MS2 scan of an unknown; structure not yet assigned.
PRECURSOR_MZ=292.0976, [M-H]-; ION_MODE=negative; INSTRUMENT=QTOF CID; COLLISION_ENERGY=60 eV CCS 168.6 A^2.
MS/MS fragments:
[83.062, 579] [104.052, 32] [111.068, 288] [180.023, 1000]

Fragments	180.023 C9H7ClNO-, 111.068 C4H7N4-, 104.052 C7H6N-
Formula	C13H16ClN5O
Rdbe	8
Groups	amide; benzene ring; aryl chloride
Smiles	Cc1ccc(NC(=O)Cn2nnnc2C(C)C)c(Cl)c1
